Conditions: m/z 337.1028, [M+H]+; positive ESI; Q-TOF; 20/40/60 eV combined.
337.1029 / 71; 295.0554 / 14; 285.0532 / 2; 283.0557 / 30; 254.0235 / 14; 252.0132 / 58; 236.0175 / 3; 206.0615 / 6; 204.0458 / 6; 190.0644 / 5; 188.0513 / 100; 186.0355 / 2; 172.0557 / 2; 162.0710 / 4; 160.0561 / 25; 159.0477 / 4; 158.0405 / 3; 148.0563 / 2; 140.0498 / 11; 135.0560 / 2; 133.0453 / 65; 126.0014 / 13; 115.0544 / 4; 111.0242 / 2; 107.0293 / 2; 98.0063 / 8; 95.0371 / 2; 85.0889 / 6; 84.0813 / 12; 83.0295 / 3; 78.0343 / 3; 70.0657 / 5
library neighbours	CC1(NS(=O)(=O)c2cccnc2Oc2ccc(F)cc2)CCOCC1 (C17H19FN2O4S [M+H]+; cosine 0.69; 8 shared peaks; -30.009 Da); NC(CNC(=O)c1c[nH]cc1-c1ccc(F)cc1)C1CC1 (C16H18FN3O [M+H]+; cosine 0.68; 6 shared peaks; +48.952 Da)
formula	C16H17FN2O3S
fragments	283.0557 C12H12FN2O3S+, 252.0132 C11H7FNO3S+, 188.0513 C11H7FNO+
groups	sulfonamide, benzene ring, pyridine, aryl fluoride
smiles	CN(CC1CC1)S(=O)(=O)c1cccnc1Oc1ccc(F)cc1
